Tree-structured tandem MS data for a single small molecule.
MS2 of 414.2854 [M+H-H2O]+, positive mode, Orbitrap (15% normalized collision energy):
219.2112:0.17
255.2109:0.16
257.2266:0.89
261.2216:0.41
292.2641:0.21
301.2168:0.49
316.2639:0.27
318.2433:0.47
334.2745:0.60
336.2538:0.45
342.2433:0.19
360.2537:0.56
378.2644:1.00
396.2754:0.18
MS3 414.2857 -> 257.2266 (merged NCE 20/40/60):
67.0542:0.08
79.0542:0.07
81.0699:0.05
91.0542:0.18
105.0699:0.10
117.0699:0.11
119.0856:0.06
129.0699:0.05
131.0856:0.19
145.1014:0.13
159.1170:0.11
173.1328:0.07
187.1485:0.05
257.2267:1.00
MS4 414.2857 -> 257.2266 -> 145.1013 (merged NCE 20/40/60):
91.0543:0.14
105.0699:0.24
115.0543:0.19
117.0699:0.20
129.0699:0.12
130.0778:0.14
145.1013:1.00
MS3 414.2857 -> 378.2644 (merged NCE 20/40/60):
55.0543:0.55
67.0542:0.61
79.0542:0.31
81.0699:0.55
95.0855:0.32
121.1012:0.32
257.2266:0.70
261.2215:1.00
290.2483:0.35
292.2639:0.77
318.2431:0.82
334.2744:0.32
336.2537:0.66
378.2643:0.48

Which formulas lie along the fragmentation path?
C22H40NO6+ -(H4O2)-> C22H36NO4+
formula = C22H41NO7
class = Sphingolipids / Ceramides
smiles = CCCCCCC(O)CCCCCCC=CC(O)C(O)C(O)C(NC(C)=O)C(=O)O
name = Sphingofungin D
main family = Trichocomaceae
